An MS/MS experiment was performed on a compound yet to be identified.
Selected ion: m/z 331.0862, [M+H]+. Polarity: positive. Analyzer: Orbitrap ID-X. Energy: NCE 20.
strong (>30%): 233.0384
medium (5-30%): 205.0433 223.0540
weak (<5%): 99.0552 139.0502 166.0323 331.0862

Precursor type [M+H]+; M(neutral) = 331.0862 - 1.0073 = 330.0789 Da.
formula_candidates=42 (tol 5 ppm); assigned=C15H14N4O3S; error=+0.8 ppm; rdbe=11
Reading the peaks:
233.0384 C11H9N2O2S+, loss of C4H6N2O
205.0433 C10H9N2OS+, loss of C5H6N2O2
Each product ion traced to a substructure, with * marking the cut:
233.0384 *C(=O)Cn1cnc2sc3c(c2c1=O)CCC3
205.0433 *Cn1cnc2sc3c(c2c1=O)CCC3
Formula C15H14N4O3S - structure Cc1cc(NC(=O)Cn2cnc3sc4c(c3c2=O)CCC4)no1.
